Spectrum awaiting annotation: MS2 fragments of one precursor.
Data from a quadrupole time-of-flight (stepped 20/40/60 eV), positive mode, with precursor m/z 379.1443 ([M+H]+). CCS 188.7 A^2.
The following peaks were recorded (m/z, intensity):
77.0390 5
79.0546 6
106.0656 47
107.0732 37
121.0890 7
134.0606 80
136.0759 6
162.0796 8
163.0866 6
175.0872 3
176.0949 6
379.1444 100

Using [M+H]+, the arithmetic 379.1443 - 1.0073 gives 378.1370 Da for M.
Taking C17H22N4O4S from the 125 candidates at 10 ppm (+2.2 ppm error, RDBE 9).
Fragment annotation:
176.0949 C10H12N2O+, loss of C7H11N2O3S
175.0872 C10H11N2O+, loss of C7H12N2O3S
163.0866 C9H11N2O+, loss of C8H12N2O3S
162.0796 C9H10N2O+, loss of C8H13N2O3S
136.0759 C8H10NO+, loss of C9H13N3O3S
134.0606 C8H8NO+, loss of C9H15N3O3S
107.0732 C7H9N+, loss of C10H14N3O4S
106.0656 C7H8N+, loss of C10H15N3O4S
77.0390 C6H5+, loss of C11H18N4O4S
Each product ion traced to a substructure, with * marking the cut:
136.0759 *C(=O)c1ccc(C)nc1C
134.0606 *C(=O)c1ccc(C)nc1C
107.0732 *c1ccc(C)nc1C
106.0656 *c1ccc(C)nc1C
ID: Cc1ccc(C(=O)N2CCN(S(=O)(=O)c3c(C)noc3C)CC2)c(C)n1  FORMULA: C17H22N4O4S
